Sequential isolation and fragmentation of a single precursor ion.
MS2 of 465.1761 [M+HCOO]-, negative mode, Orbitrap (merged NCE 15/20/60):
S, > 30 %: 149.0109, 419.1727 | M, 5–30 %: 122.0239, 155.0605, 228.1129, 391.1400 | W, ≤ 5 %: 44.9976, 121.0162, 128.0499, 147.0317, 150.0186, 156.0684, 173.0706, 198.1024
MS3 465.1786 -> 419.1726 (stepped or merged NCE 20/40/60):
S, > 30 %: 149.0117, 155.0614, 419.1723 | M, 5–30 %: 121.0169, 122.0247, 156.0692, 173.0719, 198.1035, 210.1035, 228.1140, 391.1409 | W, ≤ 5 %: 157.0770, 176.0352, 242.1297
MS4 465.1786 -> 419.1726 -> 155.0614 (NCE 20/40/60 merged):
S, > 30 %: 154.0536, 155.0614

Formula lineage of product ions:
C24H25N4O6- -(CH2O2)-> C23H23N4O4- -(C13H16N2O4)-> C10H7N2-
Question: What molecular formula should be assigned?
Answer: C23H24N4O4
Question: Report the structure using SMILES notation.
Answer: O=C(Cn1cc(-c2ccccc2)c(N2CCOCC2)n1)Nc1ccc2c(c1)OCCO2
